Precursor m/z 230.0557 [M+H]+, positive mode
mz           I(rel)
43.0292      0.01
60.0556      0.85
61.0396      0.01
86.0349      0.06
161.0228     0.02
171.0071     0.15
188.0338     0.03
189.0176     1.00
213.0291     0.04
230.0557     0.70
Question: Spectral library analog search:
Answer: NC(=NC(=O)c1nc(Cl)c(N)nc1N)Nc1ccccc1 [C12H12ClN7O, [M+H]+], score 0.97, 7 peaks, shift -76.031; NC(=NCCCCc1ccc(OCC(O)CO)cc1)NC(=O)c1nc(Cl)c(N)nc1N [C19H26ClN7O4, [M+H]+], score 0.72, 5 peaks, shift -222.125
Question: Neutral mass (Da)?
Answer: 229.0479
Question: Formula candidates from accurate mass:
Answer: C11H7N3O3 (-1.4 ppm), C6H8ClN7O (+2.3 ppm), C6H7F4N3O2 (+4.3 ppm), C6H16ClN3S2 (+4.4 ppm); 7 CHNOPSFCl formulas within 5 ppm
Question: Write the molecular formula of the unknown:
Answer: C6H8ClN7O
Question: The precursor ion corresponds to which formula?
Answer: C6H9ClN7O+
Question: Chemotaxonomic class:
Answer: Organoheterocyclic compounds > Diazines > Pyrazines
Question: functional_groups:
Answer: guanidine; aryl chloride
Question: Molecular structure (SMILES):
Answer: NC(N)=NC(=O)c1nc(Cl)c(N)nc1N
Question: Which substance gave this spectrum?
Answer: Amiloride
Question: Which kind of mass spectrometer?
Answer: Orbitrap ID-X
Question: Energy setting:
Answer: NCE 20%
